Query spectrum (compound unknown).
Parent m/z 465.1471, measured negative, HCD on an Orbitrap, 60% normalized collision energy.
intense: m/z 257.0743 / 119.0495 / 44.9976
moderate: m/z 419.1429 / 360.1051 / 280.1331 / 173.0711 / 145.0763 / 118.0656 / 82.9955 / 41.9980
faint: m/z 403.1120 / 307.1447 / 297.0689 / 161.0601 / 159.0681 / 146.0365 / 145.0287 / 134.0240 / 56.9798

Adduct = [M+HCOO]-
Formula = C24H24N2O3S
Smiles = COc1ccc(CCC(=O)Nc2ccc3c(c2)CN(C(=O)c2cccs2)CC3)cc1
